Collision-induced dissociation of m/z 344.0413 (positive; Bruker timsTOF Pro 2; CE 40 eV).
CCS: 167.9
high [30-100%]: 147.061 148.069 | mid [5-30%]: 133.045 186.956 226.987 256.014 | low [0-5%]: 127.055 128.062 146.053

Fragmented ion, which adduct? [M+H]+
From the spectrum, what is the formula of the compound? C13H15BrFN3O2
Proposed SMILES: NC(=O)NC(=O)CN1CCCC1c1ccc(Br)c(F)c1
Record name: {2-[2-(4-bromo-3-fluorophenyl)pyrrolidin-1-yl]acetyl}urea
